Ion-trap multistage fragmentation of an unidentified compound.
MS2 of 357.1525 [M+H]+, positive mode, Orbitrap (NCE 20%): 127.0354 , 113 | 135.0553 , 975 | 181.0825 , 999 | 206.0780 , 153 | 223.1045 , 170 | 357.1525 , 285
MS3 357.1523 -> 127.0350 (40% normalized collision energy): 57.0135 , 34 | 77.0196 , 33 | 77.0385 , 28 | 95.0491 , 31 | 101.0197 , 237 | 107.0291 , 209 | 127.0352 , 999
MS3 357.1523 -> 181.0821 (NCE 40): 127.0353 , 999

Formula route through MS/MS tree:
C19H19F2N4O+ -(C12H14N4O)-> C7H5F2+
C19H19F2N4O+ -(C8H8N4O)-> C11H11F2+
Question: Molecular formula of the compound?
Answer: C19H18F2N4O
Question: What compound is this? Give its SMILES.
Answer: Fc1ccc(C2(c3noc(CCc4cnccn4)n3)CCCC2)c(F)c1
